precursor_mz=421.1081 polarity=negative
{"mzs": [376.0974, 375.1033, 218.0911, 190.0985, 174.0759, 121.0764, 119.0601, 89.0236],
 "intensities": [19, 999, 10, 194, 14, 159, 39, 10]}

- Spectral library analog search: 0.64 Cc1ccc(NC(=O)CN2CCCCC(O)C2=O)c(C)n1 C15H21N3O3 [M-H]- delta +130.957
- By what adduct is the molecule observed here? [M+HCOO]-
- Calc. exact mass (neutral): 376.1102
- Candidate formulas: C18H18ClFN4O2 (-0.9 ppm), C17H25ClO5S (-3.3 ppm), C12H21N6O4PS (+4.4 ppm), C15H30Cl2O2S2 (+9.2 ppm); 137 CHNOPSFCl formulas within 10 ppm
- Elemental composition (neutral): C18H18ClFN4O2
- Note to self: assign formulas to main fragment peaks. 375.1033 C18H17ClFN4O2-, 190.0985 C10H12N3O-, 121.0764 C7H9N2-, 119.0601 C7H7N2-
- Contained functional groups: amide, lactam, benzene ring, pyrazole, aryl fluoride, aryl chloride
- Connectivity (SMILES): O=C(NC1CCN(c2ccc(F)c(Cl)c2)C1=O)c1cnn2c1CCCC2
- Instrument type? Bruker timsTOF Pro 2
- Which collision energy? stepped 20/40/60 eV
- Collision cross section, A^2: 201.1
